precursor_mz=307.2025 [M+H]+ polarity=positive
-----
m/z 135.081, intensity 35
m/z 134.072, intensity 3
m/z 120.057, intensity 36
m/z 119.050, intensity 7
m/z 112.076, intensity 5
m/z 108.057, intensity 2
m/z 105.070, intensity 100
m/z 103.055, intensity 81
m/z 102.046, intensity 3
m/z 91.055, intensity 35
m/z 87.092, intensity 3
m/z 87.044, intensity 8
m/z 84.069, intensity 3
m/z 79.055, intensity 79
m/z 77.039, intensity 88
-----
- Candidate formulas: C17H26N2O3 (+2.9 ppm), C12H27ClN6O (+5.7 ppm), C17H29ClF2 (+8.6 ppm); 14 CHNOPSFCl formulas within 10 ppm
- What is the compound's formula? C17H26N2O3
- Which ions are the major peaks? 105.070 C8H9+; 103.055 C8H7+; 77.039 C6H5+
- Marker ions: 91.055 = benzyl/tropylium; 77.039 = phenyl
- What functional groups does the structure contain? carboxylic acid; methoxy; tertiary amine; benzene ring; piperazine
- Structure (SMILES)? COc1cccc(C(C)N2CCN(CCCC(=O)O)CC2)c1
- MS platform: Bruker timsTOF Pro 2
- Energy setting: 60 eV
- CCS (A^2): 177.7
